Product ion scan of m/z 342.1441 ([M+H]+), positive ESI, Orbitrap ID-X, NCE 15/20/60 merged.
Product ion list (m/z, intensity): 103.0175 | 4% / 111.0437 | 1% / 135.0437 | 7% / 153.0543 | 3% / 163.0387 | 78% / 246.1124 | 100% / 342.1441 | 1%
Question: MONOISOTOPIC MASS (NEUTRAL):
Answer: 341.1376
Question: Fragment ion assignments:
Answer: 246.1124 C14H16NO3+; 163.0387 C9H7O3+; 135.0437 C8H7O2+; 103.0175 C7H3O+
Question: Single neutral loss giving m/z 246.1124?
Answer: C4H4N2O
Question: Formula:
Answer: C18H19N3O4
Question: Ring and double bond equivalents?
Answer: 11
Question: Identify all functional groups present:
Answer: ester; amide; methoxy; benzene ring; piperidine; pyrimidine
Question: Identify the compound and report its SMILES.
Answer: COC(=O)c1ccc(C(=O)N2CCCC(Oc3ncccn3)C2)cc1
